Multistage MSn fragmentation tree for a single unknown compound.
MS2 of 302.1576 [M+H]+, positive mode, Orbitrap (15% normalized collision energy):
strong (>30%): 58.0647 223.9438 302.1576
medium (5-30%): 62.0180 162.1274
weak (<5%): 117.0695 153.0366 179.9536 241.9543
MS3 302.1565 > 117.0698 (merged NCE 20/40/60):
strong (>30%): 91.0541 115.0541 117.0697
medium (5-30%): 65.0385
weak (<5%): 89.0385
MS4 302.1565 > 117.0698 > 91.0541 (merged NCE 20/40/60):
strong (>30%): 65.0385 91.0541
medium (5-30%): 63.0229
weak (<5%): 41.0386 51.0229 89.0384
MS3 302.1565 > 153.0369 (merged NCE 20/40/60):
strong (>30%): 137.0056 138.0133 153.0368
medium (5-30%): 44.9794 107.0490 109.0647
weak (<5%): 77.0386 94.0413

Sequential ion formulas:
C18H24NOS+ -(C9H15NOS)-> C9H9+ -(C2H2)-> C7H7+
C18H24NOS+ -(C10H15N)-> C8H9OS+
Formula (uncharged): C18H23NOS. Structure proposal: COc1ccccc1SC(CCN(C)C)c1ccccc1.
